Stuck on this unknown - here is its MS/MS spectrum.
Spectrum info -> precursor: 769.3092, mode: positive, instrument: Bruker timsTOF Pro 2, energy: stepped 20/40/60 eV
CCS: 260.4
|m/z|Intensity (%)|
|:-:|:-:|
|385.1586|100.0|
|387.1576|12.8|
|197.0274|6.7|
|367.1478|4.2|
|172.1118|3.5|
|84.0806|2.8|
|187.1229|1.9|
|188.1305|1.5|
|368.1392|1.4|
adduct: [2M+H]+
formula: C21H24N2O3S
smiles: CCS(=O)(=O)c1cccc(C(=O)N2CC3CCCN3Cc3ccccc32)c1
